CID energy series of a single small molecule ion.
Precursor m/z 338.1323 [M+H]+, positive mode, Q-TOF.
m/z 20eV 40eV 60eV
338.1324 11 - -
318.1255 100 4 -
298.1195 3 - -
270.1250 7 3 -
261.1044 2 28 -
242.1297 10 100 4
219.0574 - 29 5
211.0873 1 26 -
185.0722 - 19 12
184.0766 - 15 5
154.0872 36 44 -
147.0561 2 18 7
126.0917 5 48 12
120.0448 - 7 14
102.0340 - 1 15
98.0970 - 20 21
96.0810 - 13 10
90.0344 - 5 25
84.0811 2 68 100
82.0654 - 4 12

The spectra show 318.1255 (C16H17FN3O3+) as the strongest signal at low energy, with 84.0811 (C5H10N+) taking its place at high energy.
- Can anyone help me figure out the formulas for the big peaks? 318.1255 C16H17FN3O3+; 126.0917 C7H12NO+; 120.0448 C7H6NO+; 98.0970 C6H12N+; 96.0810 C6H10N+; 90.0344 C6H4N+; 84.0811 C5H10N+; 82.0654 C5H8N+
- Determine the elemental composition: C16H17F2N3O3
- Deduced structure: CN1CCCCC(c2nc(-c3ccccc3OC(F)F)no2)C1=O
